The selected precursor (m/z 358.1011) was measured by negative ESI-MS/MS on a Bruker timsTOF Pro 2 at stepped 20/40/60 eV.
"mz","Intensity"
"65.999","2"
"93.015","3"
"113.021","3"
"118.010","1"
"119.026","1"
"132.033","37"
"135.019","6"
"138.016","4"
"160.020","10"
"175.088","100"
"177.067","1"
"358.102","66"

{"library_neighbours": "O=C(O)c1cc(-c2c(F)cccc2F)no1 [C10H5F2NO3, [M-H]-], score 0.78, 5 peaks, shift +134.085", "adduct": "[M-H]-", "formula": "C18H15F2N3O3", "smiles": "c1(-c2c(F)cccc2F)cc(C(=O)Nc2ccc(OC(C)C)nc2)on1"}
